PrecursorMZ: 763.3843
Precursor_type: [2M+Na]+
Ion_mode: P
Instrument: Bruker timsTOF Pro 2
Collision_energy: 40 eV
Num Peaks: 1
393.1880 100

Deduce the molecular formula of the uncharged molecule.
C18H25F3N4O
